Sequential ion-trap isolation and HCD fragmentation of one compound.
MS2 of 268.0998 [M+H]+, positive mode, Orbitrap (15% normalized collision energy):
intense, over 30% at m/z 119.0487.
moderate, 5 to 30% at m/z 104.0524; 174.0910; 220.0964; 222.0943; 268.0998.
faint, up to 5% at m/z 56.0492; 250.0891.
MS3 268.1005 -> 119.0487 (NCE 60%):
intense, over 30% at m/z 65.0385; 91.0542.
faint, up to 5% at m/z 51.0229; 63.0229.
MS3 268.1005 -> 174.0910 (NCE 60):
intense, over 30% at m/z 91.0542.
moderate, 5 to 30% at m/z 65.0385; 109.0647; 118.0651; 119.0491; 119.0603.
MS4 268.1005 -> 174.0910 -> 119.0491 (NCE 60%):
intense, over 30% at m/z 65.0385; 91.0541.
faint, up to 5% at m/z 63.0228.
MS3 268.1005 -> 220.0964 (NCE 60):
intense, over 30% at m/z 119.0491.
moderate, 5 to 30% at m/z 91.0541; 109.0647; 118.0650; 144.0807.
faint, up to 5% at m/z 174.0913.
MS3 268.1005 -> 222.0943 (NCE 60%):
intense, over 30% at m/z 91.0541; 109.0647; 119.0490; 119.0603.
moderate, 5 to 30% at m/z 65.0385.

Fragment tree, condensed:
C13H18NO3S+ -(C5H11NO2S)-> C8H7O+
C13H18NO3S+ -(C2H6O2S)-> C11H12NO+ -(C3H5N)-> C8H7O+
C13H18NO3S+ -(CH4S)-> C12H14NO3+
C13H18NO3S+ -(CH2O2)-> C12H16NOS+
Assigned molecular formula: C13H17NO3S. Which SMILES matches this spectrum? c1cc(C(=O)NC(CCSC)C(=O)O)ccc1C.
